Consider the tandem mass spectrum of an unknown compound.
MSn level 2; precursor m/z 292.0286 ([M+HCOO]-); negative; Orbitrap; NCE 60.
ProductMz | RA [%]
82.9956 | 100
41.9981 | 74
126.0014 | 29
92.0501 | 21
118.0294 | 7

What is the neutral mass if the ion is [M+HCOO]-? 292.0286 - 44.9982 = 247.0304 Da.
Formula: C12H9NO3S, +0.3 ppm, RDBE 9 (one of 13 candidates at 5 ppm).
Which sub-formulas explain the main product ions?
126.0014 C5H4NOS-, loss of C8H6O4
118.0294 C7H4NO-, loss of C6H6O4S
92.0501 C6H6N-, loss of C7H4O5S
82.9956 C4H3S-, loss of C9H7NO5
41.9981 CNO-, loss of C12H10O4S; cyanate
Conclusion: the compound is C(=O)(Nc1cccc(C(=O)O)c1)c1cccs1, formula C12H9NO3S.
